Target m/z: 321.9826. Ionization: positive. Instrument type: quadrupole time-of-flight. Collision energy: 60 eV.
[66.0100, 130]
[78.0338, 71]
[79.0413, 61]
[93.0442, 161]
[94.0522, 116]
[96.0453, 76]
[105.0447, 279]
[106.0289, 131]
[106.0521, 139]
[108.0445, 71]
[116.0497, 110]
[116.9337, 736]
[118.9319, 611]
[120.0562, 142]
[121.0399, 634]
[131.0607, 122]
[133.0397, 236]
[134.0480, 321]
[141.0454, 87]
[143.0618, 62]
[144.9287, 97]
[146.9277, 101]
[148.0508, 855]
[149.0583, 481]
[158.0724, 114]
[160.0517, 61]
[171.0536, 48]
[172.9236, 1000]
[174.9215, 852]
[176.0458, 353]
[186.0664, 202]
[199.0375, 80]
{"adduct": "[M+H]+", "neutral_mass": "320.9749", "formula": "C12H8BrN3O3", "fragments": "172.9236 C5H2BrO2+, 148.0508 C7H6N3O+, 116.9337 C3H2Br+", "name": "5-bromo-N-(2-oxo-1,3-dihydrobenzimidazol-5-yl)furan-2-carboxamide", "smiles": "O=C(Nc1ccc2[nH]c(=O)[nH]c2c1)c1ccc(Br)o1"}
